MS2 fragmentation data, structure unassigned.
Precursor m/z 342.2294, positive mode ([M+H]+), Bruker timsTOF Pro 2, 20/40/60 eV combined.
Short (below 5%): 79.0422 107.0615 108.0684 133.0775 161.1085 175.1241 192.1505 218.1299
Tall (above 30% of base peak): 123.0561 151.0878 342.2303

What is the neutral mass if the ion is [M+H]+? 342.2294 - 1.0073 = 341.2221 Da.
My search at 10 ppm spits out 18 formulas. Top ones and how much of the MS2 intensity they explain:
C19H27N5O +1.7 ppm, 100%
C16H28FN5O2 -1.7 ppm, 98%
C17H32N3O2P -3.2 ppm, 98%
C16H31N5OS -8.2 ppm, 98%
Equal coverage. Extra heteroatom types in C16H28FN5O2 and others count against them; C19H27N5O stands (+1.7 ppm, RDBE 9).
Explaining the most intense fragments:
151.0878 C8H11N2O+, loss of C11H17N3
123.0561 C6H7N2O+, loss of C13H21N3
107.0615 C6H7N2+, loss of C13H21N3O
We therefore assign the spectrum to CCn1nc(C)c(C(=O)NCC2CCN(c3ccncc3)CC2)c1C, a compound of formula C19H27N5O.
